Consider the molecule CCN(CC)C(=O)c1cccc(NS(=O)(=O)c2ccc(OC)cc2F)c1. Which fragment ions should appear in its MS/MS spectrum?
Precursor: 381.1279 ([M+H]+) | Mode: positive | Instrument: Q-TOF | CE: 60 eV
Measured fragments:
{91.042: 783 | 92.026: 117 | 92.050: 463 | 93.058: 438 | 106.066: 464 | 119.037: 999 | 120.044: 468 | 120.081: 159 | 121.089: 203 | 124.076: 219 | 125.041: 88 | 126.048: 96 | 138.092: 261 | 141.035: 487 | 150.092: 119 | 173.008: 592 | 177.103: 88 | 189.003: 219 | 191.119: 81 | 192.126: 181}
